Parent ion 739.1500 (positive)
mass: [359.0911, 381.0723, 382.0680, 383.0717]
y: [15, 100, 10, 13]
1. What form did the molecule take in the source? [2M+Na]+
2. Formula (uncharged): C18H18N2O2S2
3. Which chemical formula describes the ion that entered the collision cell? C36H36N4NaO4S4+
4. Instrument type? Bruker timsTOF Pro 2
5. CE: 20 eV
6. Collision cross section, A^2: 248.3
